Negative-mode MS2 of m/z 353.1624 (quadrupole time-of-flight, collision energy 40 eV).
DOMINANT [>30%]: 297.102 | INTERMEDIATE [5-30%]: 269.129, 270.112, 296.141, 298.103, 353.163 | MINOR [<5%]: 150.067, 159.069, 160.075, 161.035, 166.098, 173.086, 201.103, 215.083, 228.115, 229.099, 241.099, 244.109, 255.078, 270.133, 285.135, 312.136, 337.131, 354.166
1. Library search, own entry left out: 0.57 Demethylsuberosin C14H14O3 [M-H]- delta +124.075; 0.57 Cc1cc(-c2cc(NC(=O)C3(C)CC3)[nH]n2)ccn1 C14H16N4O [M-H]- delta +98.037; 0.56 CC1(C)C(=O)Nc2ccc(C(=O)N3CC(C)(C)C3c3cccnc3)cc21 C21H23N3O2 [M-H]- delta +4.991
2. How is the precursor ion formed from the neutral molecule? [M-H]-
3. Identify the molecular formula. C19H22N4O3
4. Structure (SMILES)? Cc1noc(C2CCN(C(=O)c3ccc(NC(=O)C4CC4)cc3)CC2)n1
